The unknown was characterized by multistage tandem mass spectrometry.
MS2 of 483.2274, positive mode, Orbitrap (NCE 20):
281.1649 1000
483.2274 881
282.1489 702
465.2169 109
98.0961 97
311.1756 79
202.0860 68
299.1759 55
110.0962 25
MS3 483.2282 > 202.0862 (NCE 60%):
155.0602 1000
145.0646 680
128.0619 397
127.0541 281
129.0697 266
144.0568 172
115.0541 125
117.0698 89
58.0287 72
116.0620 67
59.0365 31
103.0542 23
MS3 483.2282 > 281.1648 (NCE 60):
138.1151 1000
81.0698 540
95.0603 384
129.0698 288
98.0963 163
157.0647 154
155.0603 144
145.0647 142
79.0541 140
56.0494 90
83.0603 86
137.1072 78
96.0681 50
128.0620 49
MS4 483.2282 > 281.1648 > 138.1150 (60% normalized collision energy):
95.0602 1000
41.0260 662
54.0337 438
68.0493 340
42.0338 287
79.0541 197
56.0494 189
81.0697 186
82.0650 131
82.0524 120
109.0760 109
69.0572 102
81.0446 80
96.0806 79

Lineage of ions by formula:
C30H31N2O4+ -(C18H19NO2)-> C12H12NO2+
C30H31N2O4+ -(C12H10O3)-> C18H21N2O+ -(C10H7O)-> C8H14N2+
adduct	[M+H]+
formula	C30H30N2O4
smiles	O=C(COc1ccc2ccccc2c1)NC1CCCCC1NC(=O)COc1ccc2ccccc2c1
name	2-(2-naphthyloxy)-N-(2-{[(2-naphthyloxy)acetyl]amino}cyclohexyl)acetamide
